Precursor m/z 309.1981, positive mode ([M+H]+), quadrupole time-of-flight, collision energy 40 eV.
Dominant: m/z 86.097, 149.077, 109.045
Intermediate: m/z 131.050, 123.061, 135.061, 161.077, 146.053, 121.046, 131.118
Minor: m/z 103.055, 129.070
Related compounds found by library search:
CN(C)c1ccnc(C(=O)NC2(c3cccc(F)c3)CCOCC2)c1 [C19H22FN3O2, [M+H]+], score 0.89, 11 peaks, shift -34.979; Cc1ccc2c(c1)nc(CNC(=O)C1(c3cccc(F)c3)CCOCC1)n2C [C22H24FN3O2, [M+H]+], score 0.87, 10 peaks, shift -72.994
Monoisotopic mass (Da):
308.1900
Formula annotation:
C17H25FN2O2
m/z 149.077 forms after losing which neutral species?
C7H16N2O2
Substructure-indicative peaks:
109.045 = fluorobenzyl
Candidate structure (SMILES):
CCN(CC)CC(=O)NC1(c2cccc(F)c2)CCOCC1
